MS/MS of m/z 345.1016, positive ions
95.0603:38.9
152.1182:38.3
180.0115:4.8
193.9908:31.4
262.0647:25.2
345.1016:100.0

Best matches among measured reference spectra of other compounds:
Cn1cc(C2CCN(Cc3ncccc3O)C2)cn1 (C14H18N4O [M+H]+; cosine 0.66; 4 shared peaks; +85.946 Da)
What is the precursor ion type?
[M+H]+
Neutral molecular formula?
C16H16N4O3S
Give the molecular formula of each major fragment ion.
193.9908 C8H4NO3S+, 180.0115 C8H6NO2S+, 152.1182 C8H14N3+, 95.0603 C5H7N2+
Output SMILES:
Cn1nccc1CN(C(=O)c1cc2scc(C(=O)O)c2[nH]1)C1CC1
MS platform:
Orbitrap ID-X
Collision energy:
15% (normalized)
